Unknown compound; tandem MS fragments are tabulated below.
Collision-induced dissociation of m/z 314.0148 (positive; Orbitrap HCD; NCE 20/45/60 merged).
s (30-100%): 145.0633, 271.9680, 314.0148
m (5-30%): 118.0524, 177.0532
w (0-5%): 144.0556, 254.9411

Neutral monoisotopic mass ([M+H]+): 314.0148 - 1.0073 = 313.0075 Da
Allowing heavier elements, C11H12IN3 fits at -0.2 ppm (RDBE 7).
Can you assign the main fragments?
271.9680 C8H7IN3+, loss of propene (C3H6)
145.0633 C8H7N3+, loss of C3H6I
Rough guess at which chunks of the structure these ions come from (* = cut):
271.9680 *Nc1ncnc2ccc(I)cc12
145.0633 *Nc1ncnc2ccc(*)cc12
Structure: c1(NC(C)C)ncnc2ccc(I)cc12 (C11H12IN3).
